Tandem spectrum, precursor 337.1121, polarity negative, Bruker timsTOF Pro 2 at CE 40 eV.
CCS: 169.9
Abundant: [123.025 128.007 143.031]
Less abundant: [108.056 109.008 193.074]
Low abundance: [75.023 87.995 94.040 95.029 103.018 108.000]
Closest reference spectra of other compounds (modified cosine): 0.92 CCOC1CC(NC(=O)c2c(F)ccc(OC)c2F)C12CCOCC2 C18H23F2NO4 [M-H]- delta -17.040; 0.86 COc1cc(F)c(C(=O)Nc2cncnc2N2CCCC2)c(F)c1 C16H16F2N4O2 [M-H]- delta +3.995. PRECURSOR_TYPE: [M-H]-. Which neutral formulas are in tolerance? C16H20FN2O3P (-0.5 ppm), C15H16F2N4O3 (+1.0 ppm), C12H17F3N4O4 (-2.4 ppm), C15H25ClFO3P (-5.9 ppm); 73 CHNOPSFCl formulas within 10 ppm. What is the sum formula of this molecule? C15H16F2N4O3. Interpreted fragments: 193.074 C8H9N4O2-, 143.031 C7H5F2O-, 108.056 C5H6N3-. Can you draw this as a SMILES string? COc1ccc(F)c(C(=O)NCC2CCC(c3ncn[nH]3)O2)c1F.
